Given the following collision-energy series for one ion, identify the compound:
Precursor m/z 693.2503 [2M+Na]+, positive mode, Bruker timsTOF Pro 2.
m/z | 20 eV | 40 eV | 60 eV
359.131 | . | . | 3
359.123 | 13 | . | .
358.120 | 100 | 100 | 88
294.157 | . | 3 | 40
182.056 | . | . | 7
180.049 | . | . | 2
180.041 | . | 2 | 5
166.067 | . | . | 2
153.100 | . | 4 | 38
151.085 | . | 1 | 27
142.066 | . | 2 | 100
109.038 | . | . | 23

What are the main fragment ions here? 153.100 C6H14N2NaO+, 151.085 C6H12N2NaO+, 142.066 C5H13NNaS+, 109.038 C3H6N2NaO+. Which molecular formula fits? C16H21N3O3S. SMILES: O=C(N)CN(CC(C)C)S(=O)(=O)Cc1cccc2cccnc12. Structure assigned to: 2-[N-(2-methylpropyl)(quinolin-8-yl)methanesulfonamido]acetamide.
